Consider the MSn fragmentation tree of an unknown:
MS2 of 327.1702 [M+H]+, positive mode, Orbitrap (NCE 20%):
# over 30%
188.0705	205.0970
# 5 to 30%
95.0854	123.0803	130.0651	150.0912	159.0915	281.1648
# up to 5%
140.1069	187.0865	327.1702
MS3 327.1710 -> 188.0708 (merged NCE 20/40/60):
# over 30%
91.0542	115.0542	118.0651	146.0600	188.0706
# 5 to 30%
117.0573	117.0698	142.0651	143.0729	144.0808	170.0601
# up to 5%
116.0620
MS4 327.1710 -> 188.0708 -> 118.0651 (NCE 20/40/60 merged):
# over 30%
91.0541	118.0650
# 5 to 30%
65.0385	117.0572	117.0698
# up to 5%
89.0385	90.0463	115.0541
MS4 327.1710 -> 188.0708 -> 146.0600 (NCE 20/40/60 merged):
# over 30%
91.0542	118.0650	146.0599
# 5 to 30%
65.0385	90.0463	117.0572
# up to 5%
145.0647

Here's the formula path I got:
C19H23N2O3+ -(C8H13NO)-> C11H10NO2+ -(C3H2O2)-> C8H8N+
C19H23N2O3+ -(C8H13NO)-> C11H10NO2+ -(C2H2O)-> C9H8NO+
FORMULA	C19H22N2O3
SMILES	C1CCC=C(CC(=O)NC(Cc2c[nH]c3ccccc23)C(=O)O)C1
